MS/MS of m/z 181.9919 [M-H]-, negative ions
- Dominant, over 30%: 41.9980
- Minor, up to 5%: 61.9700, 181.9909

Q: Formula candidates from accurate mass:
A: C7H5NO3S (+0.9 ppm), C5H7F2NS2 (+2.1 ppm), C7H3ClFN3 (-4.2 ppm)
Q: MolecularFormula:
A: C7H5NO3S
Q: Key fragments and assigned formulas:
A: 61.9700 NOS-; 41.9980 CNO-
Q: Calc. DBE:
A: 6
Q: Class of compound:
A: Organoheterocyclic compounds / Benzothiazoles
Q: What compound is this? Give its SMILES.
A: O=S1(=O)NC(=O)c2ccccc21
Q: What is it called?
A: saccharin
Q: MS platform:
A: Orbitrap ID-X
Q: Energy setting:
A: 60% (normalized)
